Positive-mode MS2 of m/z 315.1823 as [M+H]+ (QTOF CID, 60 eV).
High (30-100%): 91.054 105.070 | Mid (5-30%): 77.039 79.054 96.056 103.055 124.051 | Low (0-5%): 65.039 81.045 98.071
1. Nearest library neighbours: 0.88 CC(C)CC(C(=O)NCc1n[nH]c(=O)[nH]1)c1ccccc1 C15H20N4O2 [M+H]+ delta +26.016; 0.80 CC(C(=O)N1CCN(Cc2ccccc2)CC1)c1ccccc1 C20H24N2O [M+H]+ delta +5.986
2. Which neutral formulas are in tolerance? C17H22N4O2 (+2.4 ppm), C13H27FO7 (+3.0 ppm), C9H27ClN8S (-5.6 ppm); 28 CHNOPSFCl formulas within 10 ppm
3. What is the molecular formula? C17H22N4O2
4. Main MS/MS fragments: 124.051 C5H6N3O+, 105.070 C8H9+, 77.039 C6H5+
5. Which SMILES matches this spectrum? CC(NC(=O)C(=O)Nc1ccn(C)n1)C(C)(C)c1ccccc1
6. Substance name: N-(1-methyl-1H-pyrazol-3-yl)-N'-(3-methyl-3-phenylbutan-2-yl)ethanediamide
